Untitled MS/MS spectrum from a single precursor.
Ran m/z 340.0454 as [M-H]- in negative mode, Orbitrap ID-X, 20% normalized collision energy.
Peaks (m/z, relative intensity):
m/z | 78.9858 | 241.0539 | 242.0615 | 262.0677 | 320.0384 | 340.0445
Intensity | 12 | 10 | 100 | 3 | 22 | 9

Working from [M-H]-: M = 340.0454 + 1.0073 = 341.0527 Da.
formula_candidates=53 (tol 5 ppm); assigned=C15H13F2NO4S; error=-1.9 ppm; rdbe=9
Candidate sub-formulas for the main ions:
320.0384 C15H11FNO4S-, loss of hydrogen fluoride (FH)
242.0615 C14H9FNO2-, loss of CH3FO2S
241.0539 C14H8FNO2-, loss of CH4FO2S
78.9858 CH3O2S-, loss of C14H9F2NO2
Fragment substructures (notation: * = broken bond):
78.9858 *S(C)(=O)=O
To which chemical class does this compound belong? Diphenylethers
Formula C15H13F2NO4S - structure CC(=O)c1ccc(NS(C)(=O)=O)c(Oc2ccc(F)cc2F)c1.
